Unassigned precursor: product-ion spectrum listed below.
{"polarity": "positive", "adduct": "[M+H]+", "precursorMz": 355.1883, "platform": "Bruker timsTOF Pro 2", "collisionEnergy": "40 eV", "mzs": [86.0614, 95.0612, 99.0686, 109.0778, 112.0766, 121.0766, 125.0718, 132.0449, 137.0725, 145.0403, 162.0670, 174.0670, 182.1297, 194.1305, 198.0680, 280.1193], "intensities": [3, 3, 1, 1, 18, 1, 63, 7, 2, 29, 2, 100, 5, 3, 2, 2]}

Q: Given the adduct [M+H]+, what is the neutral mass? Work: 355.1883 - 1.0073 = 354.1810 Da.
How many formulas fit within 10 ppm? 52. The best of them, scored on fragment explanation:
C15H23FN6O3 -1.5 ppm, 99%
C18H22N6O2 +1.7 ppm, 100%
C16H27N4O3P -3.0 ppm, 100%
C12H24F2N6O4 -4.8 ppm, 96%
C15H26N6O2S -7.8 ppm, 99%
Fragment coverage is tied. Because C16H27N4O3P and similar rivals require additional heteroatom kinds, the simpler C18H22N6O2 is chosen (+1.7 ppm; RDBE 11).
Annotated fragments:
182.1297 C9H16N3O+, loss of C9H7N3O
174.0670 C9H8N3O+, loss of C9H15N3O
145.0403 C8H5N2O+, loss of C10H18N4O
132.0449 C8H6NO+, loss of C10H17N5O
125.0718 C6H9N2O+, loss of C12H14N4O
112.0766 C6H10NO+, loss of C12H13N5O
86.0614 C4H8NO+, loss of C14H15N5O
Cleaved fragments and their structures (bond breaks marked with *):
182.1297 *C1OCCN(C)C1c1ccnn1C
174.0670 *CNc1nc2ccccc2c(=O)[nH]1
145.0403 *c1nc2ccccc2c(=O)[nH]1
125.0718 *NCC1OCCN(C)C1*
Verdict: 2-({[(2S,3S)-4-methyl-3-(1-methyl-1H-pyrazol-5-yl)morpholin-2-yl]methyl}amino)-3,4-dihydroquinazolin-4-one, formula C18H22N6O2, SMILES CN1CCOC(CNc2nc3ccccc3c(=O)[nH]2)C1c1ccnn1C.
